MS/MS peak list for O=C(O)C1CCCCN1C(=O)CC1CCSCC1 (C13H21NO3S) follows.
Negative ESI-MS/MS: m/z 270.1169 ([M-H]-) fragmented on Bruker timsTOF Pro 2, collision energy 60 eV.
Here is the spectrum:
{95.050 / 13 (C6H7O-), 128.072 / 100 (C6H10NO2-), 152.108 / 6 (C9H14NO-), 178.089 / 2 (C10H12NO2-)}
CCS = 165.7
